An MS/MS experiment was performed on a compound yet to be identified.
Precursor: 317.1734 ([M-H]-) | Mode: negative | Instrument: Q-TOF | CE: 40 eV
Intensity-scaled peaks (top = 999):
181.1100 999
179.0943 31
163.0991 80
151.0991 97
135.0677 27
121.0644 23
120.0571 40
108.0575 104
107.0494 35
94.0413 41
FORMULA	C15H22N6O2
NAME	2-(3,5-dimethyl-1H-pyrazol-1-yl)-N-methyl-N-{[(2S,3S)-3-(1H-1,2,4-triazol-5-yl)oxolan-2-yl]methyl}acetamide
SMILES	Cc1cc(C)n(CC(=O)N(C)CC2OCCC2c2ncn[nH]2)n1
